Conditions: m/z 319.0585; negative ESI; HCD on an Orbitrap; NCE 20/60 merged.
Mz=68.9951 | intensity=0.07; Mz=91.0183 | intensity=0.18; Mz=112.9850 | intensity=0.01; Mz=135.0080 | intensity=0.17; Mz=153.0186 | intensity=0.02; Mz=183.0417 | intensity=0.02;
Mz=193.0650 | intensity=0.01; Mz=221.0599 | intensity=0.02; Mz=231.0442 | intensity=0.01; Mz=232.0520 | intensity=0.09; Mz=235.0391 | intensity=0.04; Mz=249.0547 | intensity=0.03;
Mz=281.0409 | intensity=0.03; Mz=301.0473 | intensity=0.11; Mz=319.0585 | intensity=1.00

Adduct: [M-H]-
Neutral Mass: 320.0660
Formula: C17H11F3O3
Fragments: 301.0473 C17H8F3O2-; 232.0520 C16H8O2-; 68.9951 CF3-
Name: 7-hydroxy-3-(2-methylphenyl)-2-(trifluoromethyl)-4H-chromen-4-one
Smiles: Cc1ccccc1-c1c(C(F)(F)F)oc2cc(O)ccc2c1=O
